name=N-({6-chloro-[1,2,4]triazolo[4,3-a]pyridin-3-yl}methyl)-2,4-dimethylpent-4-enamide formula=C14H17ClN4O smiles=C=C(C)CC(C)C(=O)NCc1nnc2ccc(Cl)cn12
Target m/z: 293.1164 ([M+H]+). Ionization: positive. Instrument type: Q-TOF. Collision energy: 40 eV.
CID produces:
83.087 62 C6H11+
99.995 31
102.034 23
111.081 41 C7H11O+
111.996 127
127.007 152
128.014 44
129.021 37
154.017 930 C6H5ClN3+
166.017 999 C7H5ClN3+
180.033 52
181.031 127
183.044 139 C7H8ClN4+
Collision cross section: 165.7
